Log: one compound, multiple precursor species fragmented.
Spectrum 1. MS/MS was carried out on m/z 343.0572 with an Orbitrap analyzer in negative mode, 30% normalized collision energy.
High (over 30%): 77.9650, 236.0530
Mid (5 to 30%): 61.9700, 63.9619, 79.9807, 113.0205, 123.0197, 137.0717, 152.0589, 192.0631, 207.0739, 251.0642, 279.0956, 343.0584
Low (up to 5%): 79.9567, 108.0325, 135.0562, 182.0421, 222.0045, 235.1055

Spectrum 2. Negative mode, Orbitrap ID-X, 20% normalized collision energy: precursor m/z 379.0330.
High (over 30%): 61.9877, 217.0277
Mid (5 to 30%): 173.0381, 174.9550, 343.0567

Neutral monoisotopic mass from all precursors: 344.0645 from 343.0572 as [M-H]-, 344.0636 from 379.0330 as [M+Cl]-.
1. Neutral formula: C14H14F2N2O4S
2. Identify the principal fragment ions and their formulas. from the [M+Cl]- precursor, 343.0567 C14H13F2N2O4S-
3. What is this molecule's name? 3,5-DIFLUOROBENZYL 2-ETHYL-5-METHYL-2H-1,2,6-THIADIAZINE-4-CARBOXYLATE 1,1-DIOXIDE
4. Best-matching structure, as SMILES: CCN1C=C(C(=O)OCc2cc(F)cc(F)c2)C(C)=NS1(=O)=O
